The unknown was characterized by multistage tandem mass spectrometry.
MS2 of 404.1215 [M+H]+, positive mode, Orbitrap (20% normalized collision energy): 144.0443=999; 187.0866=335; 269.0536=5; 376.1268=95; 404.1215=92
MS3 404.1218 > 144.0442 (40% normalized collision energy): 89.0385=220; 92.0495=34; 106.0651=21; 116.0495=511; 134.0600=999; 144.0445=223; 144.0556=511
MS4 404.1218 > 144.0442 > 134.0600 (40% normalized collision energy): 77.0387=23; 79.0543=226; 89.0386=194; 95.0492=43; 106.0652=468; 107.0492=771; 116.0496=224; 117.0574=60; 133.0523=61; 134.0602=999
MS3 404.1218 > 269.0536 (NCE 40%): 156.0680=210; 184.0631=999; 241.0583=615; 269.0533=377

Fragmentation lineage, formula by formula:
C20H17F3N3O3+ -(C11H11F3N2O2)-> C9H6NO+
C20H17F3N3O3+ -(C8H9NO)-> C12H8F3N2O2+
Question: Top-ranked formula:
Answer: C20H16F3N3O3
Question: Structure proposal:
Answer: O=C1NCCN(C(=O)c2ccc3cc[nH]c3c2)C1c1ccc(OC(F)(F)F)cc1
